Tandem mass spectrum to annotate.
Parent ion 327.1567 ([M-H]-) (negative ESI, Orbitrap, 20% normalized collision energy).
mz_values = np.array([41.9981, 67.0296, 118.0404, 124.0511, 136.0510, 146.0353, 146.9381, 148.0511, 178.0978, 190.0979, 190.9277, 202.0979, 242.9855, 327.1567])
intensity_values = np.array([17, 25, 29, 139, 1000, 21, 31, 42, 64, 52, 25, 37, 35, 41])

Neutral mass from [M-H]-: 327.1567 + 1.0073 = 328.1640 Da.
Note: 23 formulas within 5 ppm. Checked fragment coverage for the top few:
C13H24ClF3N4 -0.6 ppm, 91%
C11H20F4N6O +1.5 ppm, 19%
C16H20N6O2 -2.4 ppm, 94%
C18H23F3O2 -3.2 ppm, 89%
C16H22F6 +4.3 ppm, 89%
Tie-break: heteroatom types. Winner C16H20N6O2 (-2.4 ppm, RDBE 10); runner-up C13H24ClF3N4 needs more element kinds.
Fragment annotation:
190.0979 C10H12N3O-, loss of C6H7N3O
178.0978 C9H12N3O-, loss of C7H7N3O
148.0511 C7H6N3O-, loss of C9H13N3O
136.0510 C6H6N3O-, loss of C10H13N3O
124.0511 C5H6N3O-, loss of C11H13N3O
Record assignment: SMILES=CNC(=O)c1ccn(C2CCCN(c3ccncc3C(N)=O)C2)n1; formula=C16H20N6O2
